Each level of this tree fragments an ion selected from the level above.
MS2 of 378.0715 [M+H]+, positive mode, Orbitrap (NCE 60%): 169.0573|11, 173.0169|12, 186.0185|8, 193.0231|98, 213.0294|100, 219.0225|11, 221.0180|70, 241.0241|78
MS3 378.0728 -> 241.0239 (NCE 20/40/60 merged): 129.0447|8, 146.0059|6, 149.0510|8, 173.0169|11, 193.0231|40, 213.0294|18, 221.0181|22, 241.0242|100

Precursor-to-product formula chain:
C17H14F2N3O3S+ -(C7H7NO2)-> C10H7F2N2OS+
- MolecularFormula: C17H13F2N3O3S
- SMILES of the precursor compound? Cc1cc(C(F)F)nc2sc(C(=O)Nc3ccc4c(c3)OCO4)c(N)c12
